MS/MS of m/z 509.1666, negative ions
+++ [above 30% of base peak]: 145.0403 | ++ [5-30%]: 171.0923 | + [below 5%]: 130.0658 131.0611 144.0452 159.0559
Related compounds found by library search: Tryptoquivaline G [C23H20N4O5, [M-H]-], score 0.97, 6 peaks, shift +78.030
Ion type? [M+HCOO]-
MolecularFormula: C24H24N4O6
Annotated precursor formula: C25H25N4O8-
Compound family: Amino acids, peptides, and analogues
Compound: Tryptoquivaline R
Structural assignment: COC(=O)C(CC1(O)c2ccccc2N2C(=O)C(C)(C)N(O)C21)n1cnc2ccccc2c1=O
Which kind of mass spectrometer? Orbitrap ID-X
Collision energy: 60% (normalized)
